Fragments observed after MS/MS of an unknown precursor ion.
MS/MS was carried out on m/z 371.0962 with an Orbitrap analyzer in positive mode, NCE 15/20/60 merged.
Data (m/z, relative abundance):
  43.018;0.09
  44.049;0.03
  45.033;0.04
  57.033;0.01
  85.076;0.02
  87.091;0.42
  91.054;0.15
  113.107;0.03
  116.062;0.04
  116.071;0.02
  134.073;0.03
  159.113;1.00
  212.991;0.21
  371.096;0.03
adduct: [M+H]+
neutral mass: 370.0892
precursor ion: C16H24BrN2O3+
fragments: 212.991 C9H10BrO+, 159.113 C7H15N2O2+, 87.091 C4H11N2+, 45.033 C2H5O+, 43.018 C2H3O+
formula: C16H23BrN2O3
rdbe: 6
groups: amide; alcohol; tertiary amine; benzene ring; piperazine; aryl bromide
smiles: CC(O)C(=O)N1CCN(C(C)(CO)c2ccc(Br)cc2)CC1
